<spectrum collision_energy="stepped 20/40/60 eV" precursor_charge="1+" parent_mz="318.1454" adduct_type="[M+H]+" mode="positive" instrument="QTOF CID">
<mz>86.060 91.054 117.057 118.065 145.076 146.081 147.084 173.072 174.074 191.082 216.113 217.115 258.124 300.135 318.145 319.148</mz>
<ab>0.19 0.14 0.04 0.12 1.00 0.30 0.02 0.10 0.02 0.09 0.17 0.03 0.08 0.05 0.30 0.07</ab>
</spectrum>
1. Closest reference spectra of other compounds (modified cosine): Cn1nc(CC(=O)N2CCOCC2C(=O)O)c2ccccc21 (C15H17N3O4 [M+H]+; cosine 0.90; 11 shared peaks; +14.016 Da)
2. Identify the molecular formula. C16H19N3O4
3. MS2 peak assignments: 258.124 C14H16N3O2+; 216.113 C12H14N3O+; 173.072 C10H9N2O+; 145.076 C9H9N2+; 86.060 C4H8NO+
4. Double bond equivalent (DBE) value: 9
5. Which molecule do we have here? 2-{4-[2-(1-methyl-1H-indazol-3-yl)acetyl]morpholin-3-yl}acetic acid
6. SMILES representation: Cn1nc(CC(=O)N2CCOCC2CC(=O)O)c2ccccc21
